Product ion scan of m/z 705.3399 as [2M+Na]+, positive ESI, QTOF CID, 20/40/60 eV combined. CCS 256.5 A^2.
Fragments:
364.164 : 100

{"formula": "C19H23N3O3"}
